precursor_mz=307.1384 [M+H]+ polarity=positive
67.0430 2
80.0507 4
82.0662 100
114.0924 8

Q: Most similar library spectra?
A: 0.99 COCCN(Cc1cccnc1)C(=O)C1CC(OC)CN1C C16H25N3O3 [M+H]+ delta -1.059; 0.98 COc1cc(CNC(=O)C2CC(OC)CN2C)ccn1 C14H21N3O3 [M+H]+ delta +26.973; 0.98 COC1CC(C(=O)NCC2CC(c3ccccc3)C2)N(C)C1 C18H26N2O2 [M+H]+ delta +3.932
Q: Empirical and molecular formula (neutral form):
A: C12H17F3N4O2
Q: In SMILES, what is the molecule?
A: COC1CC(C(=O)Nc2ccn(CC(F)(F)F)n2)N(C)C1
Q: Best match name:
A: (2S,4S)-4-methoxy-1-methyl-N-[1-(2,2,2-trifluoroethyl)-1H-pyrazol-3-yl]pyrrolidine-2-carboxamide
Q: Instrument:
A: Bruker timsTOF Pro 2
Q: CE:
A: 60 eV
Q: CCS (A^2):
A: 162.3
